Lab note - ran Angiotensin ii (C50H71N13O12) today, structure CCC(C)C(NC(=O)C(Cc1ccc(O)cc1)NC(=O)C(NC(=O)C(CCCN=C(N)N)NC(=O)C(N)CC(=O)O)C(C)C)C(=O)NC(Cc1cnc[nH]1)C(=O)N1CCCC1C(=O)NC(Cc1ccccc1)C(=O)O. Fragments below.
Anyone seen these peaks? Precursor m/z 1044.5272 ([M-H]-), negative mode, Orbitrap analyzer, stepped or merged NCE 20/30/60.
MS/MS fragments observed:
High: 113.0714,155.0818,119.0495,217.1336 [C13H17N2O-],169.0974,96.0086 [C4H2NO2-],93.0452,188.1186
